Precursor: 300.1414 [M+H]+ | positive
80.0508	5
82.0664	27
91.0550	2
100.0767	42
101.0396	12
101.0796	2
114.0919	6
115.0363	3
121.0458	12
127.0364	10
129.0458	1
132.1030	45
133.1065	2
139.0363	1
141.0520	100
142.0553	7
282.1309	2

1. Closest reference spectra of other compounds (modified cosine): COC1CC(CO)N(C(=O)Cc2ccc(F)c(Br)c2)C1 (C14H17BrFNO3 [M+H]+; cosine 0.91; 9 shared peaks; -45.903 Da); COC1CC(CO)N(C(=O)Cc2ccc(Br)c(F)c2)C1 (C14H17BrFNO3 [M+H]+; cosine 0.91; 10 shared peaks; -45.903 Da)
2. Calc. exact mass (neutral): 299.1333
3. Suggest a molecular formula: C15H19F2NO3
4. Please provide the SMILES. COC1CC(CO)N(C(=O)CCc2cccc(F)c2F)C1
5. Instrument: Bruker timsTOF Pro 2
6. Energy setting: 40 eV
7. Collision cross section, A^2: 161.8
